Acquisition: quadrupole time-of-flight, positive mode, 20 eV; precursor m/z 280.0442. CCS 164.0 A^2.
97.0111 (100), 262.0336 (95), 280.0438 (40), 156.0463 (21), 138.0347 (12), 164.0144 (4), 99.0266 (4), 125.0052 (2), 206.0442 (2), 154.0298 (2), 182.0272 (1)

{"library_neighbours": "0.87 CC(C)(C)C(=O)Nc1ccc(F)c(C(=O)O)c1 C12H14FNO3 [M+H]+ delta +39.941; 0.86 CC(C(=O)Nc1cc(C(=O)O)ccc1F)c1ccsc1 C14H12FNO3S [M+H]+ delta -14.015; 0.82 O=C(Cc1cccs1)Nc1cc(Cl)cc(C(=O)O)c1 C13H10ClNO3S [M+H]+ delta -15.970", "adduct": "[M+H]+", "neutral_mass": "279.0365", "formula": "C13H10FNO3S", "smiles": "O=C(Cc1ccsc1)Nc1ccc(F)c(C(=O)O)c1"}
